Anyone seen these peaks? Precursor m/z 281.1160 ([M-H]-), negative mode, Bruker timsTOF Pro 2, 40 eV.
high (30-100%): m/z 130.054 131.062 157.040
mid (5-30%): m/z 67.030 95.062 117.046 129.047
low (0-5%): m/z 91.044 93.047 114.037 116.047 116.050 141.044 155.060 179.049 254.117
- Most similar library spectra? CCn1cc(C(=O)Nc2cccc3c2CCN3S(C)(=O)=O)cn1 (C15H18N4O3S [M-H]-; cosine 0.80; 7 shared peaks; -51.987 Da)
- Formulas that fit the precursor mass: C14H14N6O (+1.3 ppm), C13H24ClFOS (+4.4 ppm), C12H19N4O2P (-4.6 ppm), C13H18N2O5 (+6.0 ppm), C8H16F2N6O3 (-6.8 ppm); 26 CHNOPSFCl formulas within 10 ppm
- Which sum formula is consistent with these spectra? C14H14N6O
- Peak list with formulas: 129.047 C8H5N2-, 95.062 C5H7N2-, 67.030 C3H3N2-
- SMILES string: C(=O)(Nc1ccc(-n2ccnn2)cc1)c1cnn(CC)c1
- Putative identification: 1-ethyl-N-[4-(1H-1,2,3-triazol-1-yl)phenyl]-1H-pyrazole-4-carboxamide
